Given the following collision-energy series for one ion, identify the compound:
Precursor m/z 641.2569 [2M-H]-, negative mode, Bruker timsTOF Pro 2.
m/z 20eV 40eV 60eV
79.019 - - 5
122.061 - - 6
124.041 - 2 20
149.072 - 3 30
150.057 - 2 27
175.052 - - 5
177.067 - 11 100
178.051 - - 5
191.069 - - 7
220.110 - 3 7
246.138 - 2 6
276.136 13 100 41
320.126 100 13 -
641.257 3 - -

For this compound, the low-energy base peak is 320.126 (C15H18N3O5-) and the high-energy base peak is 177.067 (C9H9N2O2-).
FRAGMENTS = 320.126 C15H18N3O5-, 276.136 C14H18N3O3-, 177.067 C9H9N2O2-, 150.057 C8H8NO2-, 149.072 C8H9N2O-, 124.041 C6H6NO2-
FORMULA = C15H19N3O5
SMILES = Cc1cc(C(=O)NC(C)c2nc(C(C)(C)C)no2)oc1C(=O)O
